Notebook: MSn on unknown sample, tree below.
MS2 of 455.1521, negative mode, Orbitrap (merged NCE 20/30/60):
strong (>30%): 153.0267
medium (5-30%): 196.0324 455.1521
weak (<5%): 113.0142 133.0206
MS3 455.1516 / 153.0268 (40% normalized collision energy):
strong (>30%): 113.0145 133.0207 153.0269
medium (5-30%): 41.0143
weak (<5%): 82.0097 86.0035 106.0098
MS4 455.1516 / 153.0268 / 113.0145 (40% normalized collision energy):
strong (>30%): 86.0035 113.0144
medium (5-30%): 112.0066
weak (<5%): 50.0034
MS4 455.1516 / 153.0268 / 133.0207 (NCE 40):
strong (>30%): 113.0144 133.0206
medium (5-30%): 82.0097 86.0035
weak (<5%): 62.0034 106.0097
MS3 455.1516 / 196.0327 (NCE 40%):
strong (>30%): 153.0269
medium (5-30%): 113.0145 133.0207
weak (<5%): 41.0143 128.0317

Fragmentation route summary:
C23H21F2N4O4-, minus C15H17NO3 gives C8H4F2N3O-
What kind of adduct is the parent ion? [M-H]-
Give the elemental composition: C23H22F2N4O4
What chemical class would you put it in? Anilides
Candidate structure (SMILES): O=C(O)CC1CCC(c2ccc(NC(=O)c3nnc(Nc4ccc(F)c(F)c4)o3)cc2)CC1
